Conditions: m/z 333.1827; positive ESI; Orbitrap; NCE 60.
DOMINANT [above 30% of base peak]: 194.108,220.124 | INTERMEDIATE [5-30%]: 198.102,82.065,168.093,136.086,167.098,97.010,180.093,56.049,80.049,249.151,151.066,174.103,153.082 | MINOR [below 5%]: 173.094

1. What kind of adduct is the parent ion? [M+H]+
2. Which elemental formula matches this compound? C16H21FN6O
3. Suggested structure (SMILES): Cc1nnc(CN2CCN(c3nc(C4CC4)nc(C)c3F)CC2)o1
